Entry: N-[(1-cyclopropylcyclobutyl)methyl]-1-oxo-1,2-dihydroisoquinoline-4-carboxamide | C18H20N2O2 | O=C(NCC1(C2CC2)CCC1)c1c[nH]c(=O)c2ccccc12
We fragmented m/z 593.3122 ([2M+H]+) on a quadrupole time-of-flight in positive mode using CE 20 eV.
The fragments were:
INTENSE, 30-100%: 297.161
MODERATE, 5-30%: 172.040 / 189.066
FAINT, 0-5%: 109.102 / 126.129
